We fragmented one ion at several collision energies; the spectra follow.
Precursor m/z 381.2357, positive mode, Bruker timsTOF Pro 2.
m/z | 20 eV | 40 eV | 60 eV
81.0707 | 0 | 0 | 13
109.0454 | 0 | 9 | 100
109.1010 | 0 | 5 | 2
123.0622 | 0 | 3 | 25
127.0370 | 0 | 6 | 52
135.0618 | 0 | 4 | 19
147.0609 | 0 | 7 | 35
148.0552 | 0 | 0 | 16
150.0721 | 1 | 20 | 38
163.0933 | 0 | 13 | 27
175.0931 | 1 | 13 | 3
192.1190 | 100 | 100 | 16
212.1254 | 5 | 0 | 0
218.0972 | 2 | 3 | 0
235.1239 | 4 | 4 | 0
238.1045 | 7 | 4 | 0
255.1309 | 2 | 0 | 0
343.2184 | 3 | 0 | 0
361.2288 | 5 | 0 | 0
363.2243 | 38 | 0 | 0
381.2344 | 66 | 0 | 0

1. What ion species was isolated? [M+H]+
2. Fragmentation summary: 363.2243 C21H29F2N2O+, 147.0609 C10H8F+, 127.0370 C7H5F2+, 81.0707 C6H9+
3. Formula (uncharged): C21H30F2N2O2
4. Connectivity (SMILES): c1(F)ccccc1C(F)C1CCN(C(=O)NC2CCC(O)(CC)CC2)CC1
5. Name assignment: N-(4-ethyl-4-hydroxycyclohexyl)-4-[fluoro(2-fluorophenyl)methyl]piperidine-1-carboxamide
